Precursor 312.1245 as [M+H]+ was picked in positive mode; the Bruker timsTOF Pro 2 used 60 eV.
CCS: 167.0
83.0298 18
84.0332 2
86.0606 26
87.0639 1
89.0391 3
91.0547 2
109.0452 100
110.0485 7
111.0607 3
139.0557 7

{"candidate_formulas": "C15H18FNO5 (+1.0 ppm), C12H19F2NO6 (-2.6 ppm), C13H23F2NOS2 (-5.4 ppm); 40 CHNOPSFCl formulas within 10 ppm", "formula": "C15H18FNO5", "fragments": "139.0557 C8H8FO+, 111.0607 C7H8F+, 109.0452 C7H6F+, 86.0606 C4H8NO+, 83.0298 C5H4F+", "groups": "carboxylic acid, amide, methoxy, benzene ring, morpholine, aryl fluoride", "smiles": "COc1ccc(F)cc1CC(=O)N1CCOCC1CC(=O)O"}
